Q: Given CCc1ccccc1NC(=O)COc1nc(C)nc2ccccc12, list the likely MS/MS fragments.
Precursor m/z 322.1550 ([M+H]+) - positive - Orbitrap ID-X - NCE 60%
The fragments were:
m/z 106.0647   169 <C7H8N+>, 119.0726   101 <C8H9N+>, 134.0596   78 <C8H8NO+>, 134.0960   109 <C9H12N+>, 144.0440   263 <C9H6NO+>, 161.0706   999 <C9H9N2O+>, 162.0546   68 <C9H8NO2+>, 173.0707   662 <C10H9N2O+>
